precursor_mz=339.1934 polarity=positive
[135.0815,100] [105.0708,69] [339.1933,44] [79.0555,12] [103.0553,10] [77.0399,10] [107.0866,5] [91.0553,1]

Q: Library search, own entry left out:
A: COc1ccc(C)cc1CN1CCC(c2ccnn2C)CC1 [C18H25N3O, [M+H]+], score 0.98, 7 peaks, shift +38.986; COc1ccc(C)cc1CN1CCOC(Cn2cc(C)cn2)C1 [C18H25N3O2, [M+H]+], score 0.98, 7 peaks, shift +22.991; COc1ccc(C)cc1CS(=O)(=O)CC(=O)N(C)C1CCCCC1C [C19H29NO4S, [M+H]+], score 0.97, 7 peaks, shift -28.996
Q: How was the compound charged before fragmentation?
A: [M+H]+
Q: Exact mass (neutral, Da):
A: 338.1855
Q: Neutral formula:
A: C18H22N6O
Q: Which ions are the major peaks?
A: 135.0815 C9H11O+; 105.0708 C8H9+; 79.0555 C6H7+
Q: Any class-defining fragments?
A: 77.0399 = phenyl
Q: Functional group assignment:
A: methoxy; tertiary amine; benzene ring; piperazine
Q: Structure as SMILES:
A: c1(OC)ccc(C)cc1CN1CCN(c2ccc3nncn3n2)CC1
Q: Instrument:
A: Bruker timsTOF Pro 2
Q: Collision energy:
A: stepped 20/40/60 eV
Q: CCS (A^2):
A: 189.4
